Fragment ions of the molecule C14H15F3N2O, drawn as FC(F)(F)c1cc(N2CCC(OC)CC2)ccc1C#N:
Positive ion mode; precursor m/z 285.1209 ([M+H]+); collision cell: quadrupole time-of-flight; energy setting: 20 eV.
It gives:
  m/z (Th)     RA [%]
---------------------
  285.1222        100
  253.0953         88
  199.0490         17
CCS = 164.2
